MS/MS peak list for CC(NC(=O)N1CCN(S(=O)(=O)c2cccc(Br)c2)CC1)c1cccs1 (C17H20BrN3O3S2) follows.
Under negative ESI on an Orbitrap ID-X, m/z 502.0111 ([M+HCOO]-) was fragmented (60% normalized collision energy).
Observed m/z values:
strong (>30%): 78.919
medium (5-30%): 44.998 218.911 233.922 302.979
weak (<5%): 64.970
